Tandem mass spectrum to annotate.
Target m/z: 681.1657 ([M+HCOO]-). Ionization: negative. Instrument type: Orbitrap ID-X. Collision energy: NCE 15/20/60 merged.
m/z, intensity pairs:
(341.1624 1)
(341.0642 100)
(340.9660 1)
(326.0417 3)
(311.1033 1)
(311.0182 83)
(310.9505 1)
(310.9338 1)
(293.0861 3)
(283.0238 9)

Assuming [M+HCOO]-, subtracting the adduct gives 681.1657 - 44.9982 = 636.1675 Da for the neutral.
556 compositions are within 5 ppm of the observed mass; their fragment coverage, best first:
C29H35Cl2FN6OS2 0.0 ppm, 100%
C32H30F2N4O4S2 -0.2 ppm, 100%
C32H30FN2O9P +0.3 ppm, 100%
C26H29F5N4O7S -0.3 ppm, 100%
C29H32O16 -2.4 ppm, 99%
Candidate C29H32O16 preferred (-2.4 ppm, RDBE 14); candidates such as C32H30F2N4O4S2 achieve the same coverage only with more heteroatom kinds.
Assign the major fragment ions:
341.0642 C18H13O7-, loss of C12H20O11
326.0417 C17H10O7-, loss of C13H23O11
For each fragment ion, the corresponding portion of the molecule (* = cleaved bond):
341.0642 *Oc1cc2occ(-c3ccc4c(c3)OCO4)c(=O)c2c(OC)c1OC
Superclass/class: Phenylpropanoids and polyketides > Isoflavonoids > Isoflavonoid O-glycosides
These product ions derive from COc1c(OC2OC(COC3OCC(O)(CO)C3O)C(O)C(O)C2O)cc2occ(-c3ccc4c(c3)OCO4)c(=O)c2c1OC, molecular formula C29H32O16.
